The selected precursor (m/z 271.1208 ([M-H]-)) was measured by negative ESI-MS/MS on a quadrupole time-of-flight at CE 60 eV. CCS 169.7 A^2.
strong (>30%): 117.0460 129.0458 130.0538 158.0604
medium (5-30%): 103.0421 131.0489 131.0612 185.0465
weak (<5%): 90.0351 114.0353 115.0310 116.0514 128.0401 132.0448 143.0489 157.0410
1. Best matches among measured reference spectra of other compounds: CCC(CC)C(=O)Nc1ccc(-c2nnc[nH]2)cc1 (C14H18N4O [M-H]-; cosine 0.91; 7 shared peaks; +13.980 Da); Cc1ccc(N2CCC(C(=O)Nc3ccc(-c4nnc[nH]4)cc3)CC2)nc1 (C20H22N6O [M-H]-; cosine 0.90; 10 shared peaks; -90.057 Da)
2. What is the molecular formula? C14H16N4O2
3. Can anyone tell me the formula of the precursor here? C14H15N4O2-
4. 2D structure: O=C(Nc1ccc(-c2nnc[nH]2)cc1)C1CCOCC1
